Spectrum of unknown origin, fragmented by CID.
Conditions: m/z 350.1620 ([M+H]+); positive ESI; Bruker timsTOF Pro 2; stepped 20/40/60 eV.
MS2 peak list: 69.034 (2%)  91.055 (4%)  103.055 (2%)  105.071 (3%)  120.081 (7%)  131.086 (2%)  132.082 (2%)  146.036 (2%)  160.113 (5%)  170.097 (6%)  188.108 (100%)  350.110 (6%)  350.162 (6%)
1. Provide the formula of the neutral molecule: C19H19N5O2
2. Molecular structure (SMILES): O=C(NC(CN1CCCC1=O)c1ccccc1)c1cccc2nn[nH]c12
3. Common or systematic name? N-[2-(2-oxopyrrolidin-1-yl)-1-phenylethyl]-1H-1,2,3-benzotriazole-7-carboxamide
